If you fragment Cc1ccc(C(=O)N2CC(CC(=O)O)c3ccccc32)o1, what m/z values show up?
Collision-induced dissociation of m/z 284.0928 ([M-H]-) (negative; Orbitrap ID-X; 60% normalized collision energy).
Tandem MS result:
strong (>30%): 81.0346
medium (5-30%): 116.0508 41.0031 130.0665 80.0267 158.0615
weak (<5%): 142.0666 63.0239 55.0188 131.0380 123.0454 107.0140 132.0823 65.0032
